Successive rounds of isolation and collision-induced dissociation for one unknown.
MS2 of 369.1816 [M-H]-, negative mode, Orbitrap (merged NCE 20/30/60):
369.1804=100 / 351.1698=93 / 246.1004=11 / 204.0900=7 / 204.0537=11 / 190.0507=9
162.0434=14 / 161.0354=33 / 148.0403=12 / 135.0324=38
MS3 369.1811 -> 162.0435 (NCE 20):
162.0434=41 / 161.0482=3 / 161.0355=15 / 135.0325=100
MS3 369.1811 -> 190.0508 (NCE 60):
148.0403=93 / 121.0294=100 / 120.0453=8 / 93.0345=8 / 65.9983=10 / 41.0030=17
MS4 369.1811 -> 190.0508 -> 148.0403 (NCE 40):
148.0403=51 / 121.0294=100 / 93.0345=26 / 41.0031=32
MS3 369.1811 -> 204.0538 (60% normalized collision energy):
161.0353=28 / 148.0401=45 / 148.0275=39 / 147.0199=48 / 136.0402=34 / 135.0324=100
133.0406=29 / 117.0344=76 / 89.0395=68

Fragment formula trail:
C21H25N2O4- -(C13H19O2)-> C8H6N2O2-
C21H25N2O4- -(C11H17NO)-> C10H8NO3- -(C2H2O)-> C8H6NO2-
C21H25N2O4- -(C11H17O)-> C10H8N2O3-
FORMULA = C21H26N2O4
SMILES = c1(C(O)CNC(C)(C)Cc2ccccc2C)ccc(O)c2c1OCC(=O)N2
